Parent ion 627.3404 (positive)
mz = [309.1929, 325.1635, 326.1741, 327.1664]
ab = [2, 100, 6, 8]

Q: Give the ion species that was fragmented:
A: [2M+Na]+
Q: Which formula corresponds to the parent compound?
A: C16H22N4O2
Q: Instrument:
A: Bruker timsTOF Pro 2
Q: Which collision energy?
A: 20 eV
Q: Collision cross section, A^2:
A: 248.0
